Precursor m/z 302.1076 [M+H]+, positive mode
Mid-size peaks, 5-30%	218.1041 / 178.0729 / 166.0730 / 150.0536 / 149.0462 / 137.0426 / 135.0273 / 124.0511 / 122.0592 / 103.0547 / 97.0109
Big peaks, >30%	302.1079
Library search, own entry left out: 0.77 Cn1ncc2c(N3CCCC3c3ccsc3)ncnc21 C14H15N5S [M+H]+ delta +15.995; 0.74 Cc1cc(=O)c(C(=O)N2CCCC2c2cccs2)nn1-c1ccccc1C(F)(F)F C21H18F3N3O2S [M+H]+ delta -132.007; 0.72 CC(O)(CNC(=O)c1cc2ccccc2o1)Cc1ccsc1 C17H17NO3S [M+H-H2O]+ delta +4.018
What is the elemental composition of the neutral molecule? C14H15N5OS
Which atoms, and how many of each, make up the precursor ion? C14H16N5OS+
Structure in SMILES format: Cn1ncc2c(=O)[nH]c(N3CCCC3c3cccs3)nc21
Which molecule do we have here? 1-methyl-6-[2-(thiophen-2-yl)pyrrolidin-1-yl]-1H,4H,5H-pyrazolo[3,4-d]pyrimidin-4-one
Instrument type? Bruker timsTOF Pro 2
Energy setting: 20/40/60 eV combined
CCS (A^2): 168.5
